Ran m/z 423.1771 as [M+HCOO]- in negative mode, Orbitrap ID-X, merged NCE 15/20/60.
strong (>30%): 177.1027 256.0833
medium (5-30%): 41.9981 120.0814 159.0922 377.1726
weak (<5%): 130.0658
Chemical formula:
C20H22N6O2
Write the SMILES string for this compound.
Cc1cccc(C)c1NC(=O)CNC(=O)NCc1ccnc(-n2ccnc2)c1
